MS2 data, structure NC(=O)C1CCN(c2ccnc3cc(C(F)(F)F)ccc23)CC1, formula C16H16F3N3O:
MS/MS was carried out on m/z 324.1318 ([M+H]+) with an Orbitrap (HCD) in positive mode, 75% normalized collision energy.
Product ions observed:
strong (>30%): 213.0634 225.0633 69.0697 198.0524 112.0756 67.0541
medium (5-30%): 279.1103 44.0131 239.0791 41.0386 224.0558 156.0680
